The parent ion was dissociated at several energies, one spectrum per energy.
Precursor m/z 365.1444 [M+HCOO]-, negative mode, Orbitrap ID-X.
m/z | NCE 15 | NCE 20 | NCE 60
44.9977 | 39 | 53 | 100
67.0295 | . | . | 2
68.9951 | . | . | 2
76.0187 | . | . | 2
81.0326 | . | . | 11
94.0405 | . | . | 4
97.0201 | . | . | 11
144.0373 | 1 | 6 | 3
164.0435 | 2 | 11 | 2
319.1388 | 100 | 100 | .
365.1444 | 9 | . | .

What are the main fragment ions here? 319.1388 C13H18F3N4O2-, 164.0435 C5H5F3N3-, 81.0326 C3H3N3-
Assigned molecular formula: C13H19F3N4O2
Any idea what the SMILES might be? CC1(C)CC(NC(=O)Nc2cnn(CC(F)(F)F)c2)CCO1
